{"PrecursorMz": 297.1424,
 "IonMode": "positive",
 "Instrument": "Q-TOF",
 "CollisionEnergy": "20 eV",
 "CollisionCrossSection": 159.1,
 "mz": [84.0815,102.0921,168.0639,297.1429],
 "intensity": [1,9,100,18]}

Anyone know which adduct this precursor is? [M+H]+. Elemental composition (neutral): C12H19F3N2O3. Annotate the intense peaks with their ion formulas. 168.0639 C6H9F3NO+; 102.0921 C5H12NO+. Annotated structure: N1(C(=O)C2COCCN2CC(F)(F)F)CCC(C)(O)C1.
